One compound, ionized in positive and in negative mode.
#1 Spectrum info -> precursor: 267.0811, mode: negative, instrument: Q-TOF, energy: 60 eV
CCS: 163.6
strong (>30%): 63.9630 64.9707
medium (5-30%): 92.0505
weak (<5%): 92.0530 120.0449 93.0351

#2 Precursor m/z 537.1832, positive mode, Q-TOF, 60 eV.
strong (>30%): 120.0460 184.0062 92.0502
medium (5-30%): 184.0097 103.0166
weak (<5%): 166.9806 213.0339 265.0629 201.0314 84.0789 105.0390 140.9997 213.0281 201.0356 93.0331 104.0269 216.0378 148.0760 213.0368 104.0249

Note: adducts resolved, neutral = 268.0884 from 267.0811 as [M-H]-; 268.0880 from 537.1832 as [2M+H]+.
{"formula": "C12H16N2O3S", "fragments": "from the [M-H]- precursor, 120.0449 C7H6NO-; 92.0530 C3H10NS-; 92.0505 C6H6N-; 64.9707 HO2S-; 63.9630 O2S-", "smiles": "CC1CC1CNS(=O)(=O)c1cccc(C(N)=O)c1"}
